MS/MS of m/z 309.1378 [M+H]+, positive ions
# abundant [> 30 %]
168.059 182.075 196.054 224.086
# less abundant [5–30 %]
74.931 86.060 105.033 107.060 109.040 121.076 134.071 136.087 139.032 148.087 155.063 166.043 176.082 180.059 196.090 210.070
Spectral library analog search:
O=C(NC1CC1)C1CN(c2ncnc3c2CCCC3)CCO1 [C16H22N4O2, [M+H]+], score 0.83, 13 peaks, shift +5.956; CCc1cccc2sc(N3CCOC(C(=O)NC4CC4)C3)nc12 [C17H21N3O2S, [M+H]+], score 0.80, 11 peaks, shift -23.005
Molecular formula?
C14H20N4O2S
What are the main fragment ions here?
224.086 C10H14N3OS+, 196.054 C8H10N3OS+, 182.075 C8H12N3S+, 168.059 C7H10N3S+, 148.087 C8H10N3+
Substructures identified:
amide; thioether; morpholine; pyrimidine
Connectivity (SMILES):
CSc1nc(C)cc(N2CCOC(C(=O)NC3CC3)C2)n1
Which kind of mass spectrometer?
Orbitrap ID-X
Which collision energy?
NCE 60%
